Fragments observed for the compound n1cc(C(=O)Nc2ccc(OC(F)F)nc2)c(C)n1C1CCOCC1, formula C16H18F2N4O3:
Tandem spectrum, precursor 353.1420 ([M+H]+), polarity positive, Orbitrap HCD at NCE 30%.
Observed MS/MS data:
strong (>30%): 67.0542 [C5H7+] 85.0648 [C5H9O+] 201.0773 [C10H9N4O+] 269.0849 [C11H11F2N4O2+] 285.1352 353.1422 [C16H19F2N4O3+]
medium (5-30%): 57.0699 [C4H9+] 219.0882 [C10H11N4O2+]
